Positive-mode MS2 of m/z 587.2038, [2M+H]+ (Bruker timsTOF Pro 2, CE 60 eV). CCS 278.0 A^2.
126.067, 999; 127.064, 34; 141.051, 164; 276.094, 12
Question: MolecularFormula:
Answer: C14H13F2N3O2
Question: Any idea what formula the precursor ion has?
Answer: C28H27F4N6O4+
Question: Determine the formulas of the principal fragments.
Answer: 141.051 C8H7F2+
Question: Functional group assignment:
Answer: amide; benzene ring; pyrimidine; aryl fluoride
Question: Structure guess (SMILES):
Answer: Cc1cc(NC(=O)CCc2cc(F)ccc2F)nc(=O)[nH]1
Question: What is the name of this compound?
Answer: 3-(2,5-difluorophenyl)-N-(6-methyl-2-oxo-1,2-dihydropyrimidin-4-yl)propanamide
